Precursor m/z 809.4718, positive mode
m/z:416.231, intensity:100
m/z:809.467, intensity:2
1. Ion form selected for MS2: [2M+Na]+
2. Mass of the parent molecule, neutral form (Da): 393.2416
3. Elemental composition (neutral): C24H31N3O2
4. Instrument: Bruker timsTOF Pro 2
5. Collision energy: 20 eV
6. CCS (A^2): 268.8
